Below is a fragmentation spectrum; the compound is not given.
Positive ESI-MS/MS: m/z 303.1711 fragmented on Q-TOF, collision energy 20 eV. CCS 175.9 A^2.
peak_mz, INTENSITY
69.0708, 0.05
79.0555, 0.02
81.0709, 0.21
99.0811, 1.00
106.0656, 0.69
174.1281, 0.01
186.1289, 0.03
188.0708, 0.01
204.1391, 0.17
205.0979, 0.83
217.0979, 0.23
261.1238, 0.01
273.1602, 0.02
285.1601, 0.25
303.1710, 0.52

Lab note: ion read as [M+H]+, so M = 303.1711 - 1.0073 = 302.1638 Da.
21 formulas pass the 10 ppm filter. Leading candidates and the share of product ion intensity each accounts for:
C10H22N8OS +0.3 ppm, 99%
C17H22N2O3 +2.6 ppm, 100%
C10H19FN8O2 +7.7 ppm, 100%
Equal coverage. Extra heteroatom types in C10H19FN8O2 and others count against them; C17H22N2O3 stands (+2.6 ppm, RDBE 8).
What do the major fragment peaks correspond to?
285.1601 C17H21N2O2+, loss of water (H2O)
217.0979 C12H13N2O2+, loss of C5H10O
205.0979 C11H13N2O2+, loss of C6H10O
204.1391 C13H18NO+, loss of C4H5NO2
106.0656 C7H8N+, loss of C10H15NO3
99.0811 C6H11O+, loss of C11H12N2O2
81.0709 C6H9+, loss of C11H14N2O3
69.0708 C5H9+, loss of C12H14N2O3
Structural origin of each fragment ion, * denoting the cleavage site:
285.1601 *CCC(Nc1ccc(CC2CC(=O)NC2=O)cc1)C(C)C*
217.0979 *C(*)Nc1ccc(CC2CC(=O)NC2=O)cc1
205.0979 *Nc1ccc(CC2CC(=O)NC2=O)cc1
204.1391 *Cc1ccc(NC2CCOCC2C)cc1
The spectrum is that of 3-({4-[(3-methyloxan-4-yl)amino]phenyl}methyl)pyrrolidine-2,5-dione, C17H22N2O3, SMILES CC1COCCC1Nc1ccc(CC2CC(=O)NC2=O)cc1.
